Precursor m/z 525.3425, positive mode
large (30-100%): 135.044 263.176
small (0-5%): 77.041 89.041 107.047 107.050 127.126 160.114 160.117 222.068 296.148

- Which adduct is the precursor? [2M+H]+
- Determine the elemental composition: C15H22N2O2
- Major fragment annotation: 263.176 C15H23N2O2+, 135.044 C8H7O2+
- Can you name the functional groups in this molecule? amide; phenol; tertiary amine; benzene ring; piperazine
- Elucidated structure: c1(C(=O)N2CC(C)N(C)CC2C)cc(O)ccc1C
- Which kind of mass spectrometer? Bruker timsTOF Pro 2
- Collision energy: stepped 20/40/60 eV
- CCS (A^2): 217.6
